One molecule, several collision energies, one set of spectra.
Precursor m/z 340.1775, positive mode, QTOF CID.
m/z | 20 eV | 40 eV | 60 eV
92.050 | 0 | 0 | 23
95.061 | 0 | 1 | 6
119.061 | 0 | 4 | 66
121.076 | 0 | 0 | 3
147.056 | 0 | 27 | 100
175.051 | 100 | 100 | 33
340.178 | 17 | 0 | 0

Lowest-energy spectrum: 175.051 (C9H7N2O2+) on top. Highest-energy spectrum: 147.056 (C8H7N2O+) on top.
adduct	[M+H]+
fragments	175.051 C9H7N2O2+, 147.056 C8H7N2O+, 119.061 C7H7N2+, 92.050 C6H6N+
formula	C18H21N5O2
smiles	Cn1nccc1C1CCN(C(=O)c2ccc3c(c2)[nH]c(=O)n3C)CC1
